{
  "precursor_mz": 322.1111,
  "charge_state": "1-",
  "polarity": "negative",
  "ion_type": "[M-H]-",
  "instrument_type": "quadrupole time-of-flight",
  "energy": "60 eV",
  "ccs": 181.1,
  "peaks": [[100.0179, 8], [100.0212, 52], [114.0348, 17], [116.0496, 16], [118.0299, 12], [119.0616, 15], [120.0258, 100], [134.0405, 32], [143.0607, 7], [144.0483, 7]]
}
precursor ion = C17H13FN5O-
fragments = 134.0405 C8H5FN-, 120.0258 C7H3FN-, 116.0496 C8H6N-, 114.0348 C8H4N-, 100.0179 C7H2N-
formula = C17H14FN5O
groups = alcohol; aniline nitrogen; nitrile; benzene ring; aryl fluoride
smiles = N#Cc1ccc(F)cc1CNc1ccc(-n2cc(CO)nn2)cc1
